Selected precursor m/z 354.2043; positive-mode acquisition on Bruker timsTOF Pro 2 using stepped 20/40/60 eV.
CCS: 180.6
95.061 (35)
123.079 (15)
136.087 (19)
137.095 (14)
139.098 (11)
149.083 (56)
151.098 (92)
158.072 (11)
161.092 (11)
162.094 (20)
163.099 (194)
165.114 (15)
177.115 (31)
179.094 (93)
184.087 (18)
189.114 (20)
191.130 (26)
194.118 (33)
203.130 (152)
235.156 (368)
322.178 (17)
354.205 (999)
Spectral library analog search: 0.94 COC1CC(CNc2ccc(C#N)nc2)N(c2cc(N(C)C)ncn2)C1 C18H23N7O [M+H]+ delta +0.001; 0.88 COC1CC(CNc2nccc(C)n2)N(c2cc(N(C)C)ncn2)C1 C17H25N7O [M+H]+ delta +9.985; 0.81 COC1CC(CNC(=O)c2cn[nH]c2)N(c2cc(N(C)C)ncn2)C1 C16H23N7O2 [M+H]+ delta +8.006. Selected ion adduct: [M+H]+. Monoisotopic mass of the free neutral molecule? 353.1964. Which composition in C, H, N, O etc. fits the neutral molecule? C18H23N7O. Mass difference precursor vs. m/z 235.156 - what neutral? C6H5N3. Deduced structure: COC1CC(CNc2cccnc2C#N)N(c2cc(N(C)C)ncn2)C1. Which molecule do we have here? 3-({[(2R,4R)-1-[6-(dimethylamino)pyrimidin-4-yl]-4-methoxypyrrolidin-2-yl]methyl}amino)pyridine-2-carbonitrile.
